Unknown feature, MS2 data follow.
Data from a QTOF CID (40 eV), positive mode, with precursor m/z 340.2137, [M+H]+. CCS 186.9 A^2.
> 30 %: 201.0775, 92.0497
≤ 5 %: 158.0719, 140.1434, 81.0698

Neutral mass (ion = [M+H]+): 340.2137 - 1.0073 = 339.2064 Da.
Mass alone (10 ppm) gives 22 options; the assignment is C19H25N5O, error +1.5 ppm, RDBE 10.
What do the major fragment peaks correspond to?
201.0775 C10H9N4O+, loss of C9H17N
92.0497 C6H6N+, loss of C13H20N4O
Interpreted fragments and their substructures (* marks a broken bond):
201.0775 *C(=O)Nc1cnn(Cc2ccccn2)c1
92.0497 *Cc1ccccn1
Structure: O=C(Nc1cnn(Cc2ccccn2)c1)N1CCC(C)C2(CCC2)C1 (C19H25N5O).
Exact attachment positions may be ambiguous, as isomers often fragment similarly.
